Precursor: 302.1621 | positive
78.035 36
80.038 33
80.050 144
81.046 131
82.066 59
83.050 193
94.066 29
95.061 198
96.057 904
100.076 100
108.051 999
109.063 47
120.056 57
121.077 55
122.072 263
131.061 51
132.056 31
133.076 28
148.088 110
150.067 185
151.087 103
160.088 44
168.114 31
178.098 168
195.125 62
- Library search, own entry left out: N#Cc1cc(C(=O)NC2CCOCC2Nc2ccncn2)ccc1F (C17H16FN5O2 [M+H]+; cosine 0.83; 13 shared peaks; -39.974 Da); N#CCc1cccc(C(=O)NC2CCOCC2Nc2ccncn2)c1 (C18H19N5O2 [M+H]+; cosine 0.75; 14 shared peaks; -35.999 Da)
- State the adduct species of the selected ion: [M+H]+
- Calculate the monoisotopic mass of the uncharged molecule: 301.1539
- Which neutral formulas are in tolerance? C10H22F3N5S (+0.1 ppm), C15H19N5O2 (+3.2 ppm), C10H20ClN9 (+6.0 ppm); 22 CHNOPSFCl formulas within 10 ppm
- Molecular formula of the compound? C15H19N5O2
- Notes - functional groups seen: amide, pyrimidine
- Any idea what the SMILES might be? Cc1cc[nH]c1C(=O)NC1CCOCC1Nc1ccncn1
- Instrument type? Bruker timsTOF Pro 2
- CE: 60 eV
- Collision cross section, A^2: 174.8
